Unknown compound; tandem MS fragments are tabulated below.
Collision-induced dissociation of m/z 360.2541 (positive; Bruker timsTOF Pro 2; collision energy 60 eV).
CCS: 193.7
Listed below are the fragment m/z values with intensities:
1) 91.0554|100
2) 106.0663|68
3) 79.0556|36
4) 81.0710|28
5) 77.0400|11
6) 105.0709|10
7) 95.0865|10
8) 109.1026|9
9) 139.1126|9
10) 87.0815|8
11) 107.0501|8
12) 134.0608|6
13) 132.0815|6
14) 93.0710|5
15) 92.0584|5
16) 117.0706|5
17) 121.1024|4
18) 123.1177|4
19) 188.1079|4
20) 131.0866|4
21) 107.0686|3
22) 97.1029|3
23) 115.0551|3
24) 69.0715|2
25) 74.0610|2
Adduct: [M+H]+
Formula: C22H33NO3
Smiles: CC(C)(C)C1CC(NC(=O)C(OC2CCCC2)c2ccccc2)CCO1
